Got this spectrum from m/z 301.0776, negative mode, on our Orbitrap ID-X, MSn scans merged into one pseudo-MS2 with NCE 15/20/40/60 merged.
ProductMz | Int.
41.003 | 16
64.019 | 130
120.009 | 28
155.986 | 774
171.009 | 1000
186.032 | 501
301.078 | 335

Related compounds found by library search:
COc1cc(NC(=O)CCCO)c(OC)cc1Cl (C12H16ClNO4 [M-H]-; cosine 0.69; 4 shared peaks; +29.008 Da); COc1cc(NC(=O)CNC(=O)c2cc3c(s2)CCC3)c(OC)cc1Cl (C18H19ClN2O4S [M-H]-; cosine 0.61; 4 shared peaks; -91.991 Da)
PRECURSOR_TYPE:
[M-H]-
What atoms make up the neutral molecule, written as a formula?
C13H19ClN2O2S
Formula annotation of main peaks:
186.032 C8H9ClNO2-, 171.009 C7H6ClNO2-
In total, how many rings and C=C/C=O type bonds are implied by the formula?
5
Any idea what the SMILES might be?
COc1cc(NC(=S)NCC(C)C)c(OC)cc1Cl
